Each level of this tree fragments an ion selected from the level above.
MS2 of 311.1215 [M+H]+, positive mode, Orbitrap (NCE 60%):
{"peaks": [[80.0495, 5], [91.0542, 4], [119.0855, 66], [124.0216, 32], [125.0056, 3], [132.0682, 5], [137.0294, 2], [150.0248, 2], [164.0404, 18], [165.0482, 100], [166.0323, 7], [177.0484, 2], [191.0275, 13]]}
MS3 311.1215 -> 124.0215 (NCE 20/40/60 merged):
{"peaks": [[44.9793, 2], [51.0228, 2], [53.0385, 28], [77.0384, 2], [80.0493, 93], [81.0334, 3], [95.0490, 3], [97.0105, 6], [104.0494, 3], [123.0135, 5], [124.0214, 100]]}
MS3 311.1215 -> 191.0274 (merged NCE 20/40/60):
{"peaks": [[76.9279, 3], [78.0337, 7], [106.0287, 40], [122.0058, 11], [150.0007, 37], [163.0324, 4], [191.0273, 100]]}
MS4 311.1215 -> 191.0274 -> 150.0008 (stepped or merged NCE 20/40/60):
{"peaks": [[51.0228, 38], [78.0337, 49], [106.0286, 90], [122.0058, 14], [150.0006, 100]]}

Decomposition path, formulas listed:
C18H19N2OS+ -(C9H12)-> C9H7N2OS+ -(C2H3N)-> C7H4NOS+
- Suggest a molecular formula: C18H18N2OS
- Annotation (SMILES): Cc1ccc(CC(=O)Nc2ccc3sc(C)nc3c2)c(C)c1
